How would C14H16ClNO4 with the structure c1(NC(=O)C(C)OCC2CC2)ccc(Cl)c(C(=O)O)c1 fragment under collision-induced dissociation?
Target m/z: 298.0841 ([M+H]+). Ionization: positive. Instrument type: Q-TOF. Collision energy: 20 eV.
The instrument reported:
"peak","m/z","intensidade (%)","atribuição"
"1","146.0599","10","C9H8NO+"
"2","154.0416","3","C8H9ClN+"
"3","172.0170","16","C7H7ClNO2+"
"4","180.0229","3","C9H7ClNO+"
"5","182.0374","5","C9H9ClNO+"
"6","198.0316","16","C9H9ClNO2+"
"7","226.0275","100","C10H9ClNO3+"
"8","244.0378","31","C10H11ClNO4+"
Ion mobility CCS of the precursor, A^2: 170.4
